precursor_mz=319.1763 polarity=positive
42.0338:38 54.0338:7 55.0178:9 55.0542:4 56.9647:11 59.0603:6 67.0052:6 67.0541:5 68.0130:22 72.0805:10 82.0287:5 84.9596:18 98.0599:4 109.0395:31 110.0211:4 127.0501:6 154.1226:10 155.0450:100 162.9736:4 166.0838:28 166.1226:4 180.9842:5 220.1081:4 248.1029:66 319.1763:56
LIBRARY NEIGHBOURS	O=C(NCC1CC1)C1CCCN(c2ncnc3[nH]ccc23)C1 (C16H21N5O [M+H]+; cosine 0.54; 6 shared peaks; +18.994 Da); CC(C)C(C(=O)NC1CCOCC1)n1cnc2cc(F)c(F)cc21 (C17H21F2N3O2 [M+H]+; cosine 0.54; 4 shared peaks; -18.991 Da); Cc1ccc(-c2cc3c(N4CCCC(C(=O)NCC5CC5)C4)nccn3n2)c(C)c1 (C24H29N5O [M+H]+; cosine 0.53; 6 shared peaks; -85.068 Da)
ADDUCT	[M+H]+
CANDIDATE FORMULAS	C14H24F2N4S (+0.2 ppm), C16H22N4O3 (-0.5 ppm), C11H25F3N4OS (-3.4 ppm), C9H19FN10O2 (+4.3 ppm); 15 CHNOPSFCl formulas within 5 ppm
FORMULA	C16H22N4O3
SMILES	COc1cc(C(=O)N2CCCC(C(=O)N3CCCC3)C2)ncn1
INSTRUMENT	Orbitrap ID-X, MSn scans merged into one pseudo-MS2
COLLISION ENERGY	NCE 20/30/40/60 merged
